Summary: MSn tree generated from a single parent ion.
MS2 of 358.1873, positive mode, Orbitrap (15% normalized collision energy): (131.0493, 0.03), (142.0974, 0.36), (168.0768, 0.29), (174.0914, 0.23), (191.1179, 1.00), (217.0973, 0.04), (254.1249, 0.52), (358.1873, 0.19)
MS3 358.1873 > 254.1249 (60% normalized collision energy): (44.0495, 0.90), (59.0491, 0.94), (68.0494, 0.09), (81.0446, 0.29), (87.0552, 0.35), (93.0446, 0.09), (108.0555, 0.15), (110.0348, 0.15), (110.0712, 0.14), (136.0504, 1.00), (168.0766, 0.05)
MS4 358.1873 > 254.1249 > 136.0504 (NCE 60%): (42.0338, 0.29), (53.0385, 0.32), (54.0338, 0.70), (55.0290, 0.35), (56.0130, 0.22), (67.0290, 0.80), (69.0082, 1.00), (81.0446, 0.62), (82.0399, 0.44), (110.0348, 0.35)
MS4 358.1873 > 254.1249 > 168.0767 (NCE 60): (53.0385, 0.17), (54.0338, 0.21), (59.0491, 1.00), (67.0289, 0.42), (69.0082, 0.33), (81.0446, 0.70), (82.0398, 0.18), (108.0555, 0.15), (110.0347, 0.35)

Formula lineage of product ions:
C18H24N5O3+ -(C8H8)-> C10H16N5O3+ -(C4H10N2O2)-> C6H6N3O+
C18H24N5O3+ -(C8H8)-> C10H16N5O3+ -(C3H6N2O)-> C7H10N3O2+
1. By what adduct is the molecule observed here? [M+H]+
2. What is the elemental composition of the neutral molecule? C18H23N5O3
3. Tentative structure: O(C)CCn1ccc(NC(=O)N2CCNC(=O)CC2c2ccccc2)n1
